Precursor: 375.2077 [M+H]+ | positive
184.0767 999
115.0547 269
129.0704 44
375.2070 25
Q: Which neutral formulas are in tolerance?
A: C12H29F2N6O3P (-0.7 ppm), C15H28FN6O2P (+2.4 ppm), C24H26N2O2 (+2.7 ppm), C14H32FN2O6P (+5.9 ppm), C12H32FN6O2PS (-6.6 ppm); 60 CHNOPSFCl formulas within 10 ppm
Q: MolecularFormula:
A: C24H26N2O2
Q: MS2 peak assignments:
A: 184.0767 C12H10NO+, 129.0704 C10H9+, 115.0547 C9H7+
Q: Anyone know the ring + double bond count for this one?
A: 13
Q: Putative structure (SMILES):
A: Cn1c(C(=O)NCC2(c3ccccc3)CCOCC2)ccc1-c1ccccc1
Q: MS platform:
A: Bruker timsTOF Pro 2
Q: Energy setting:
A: stepped 20/40/60 eV
Q: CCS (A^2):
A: 195.6
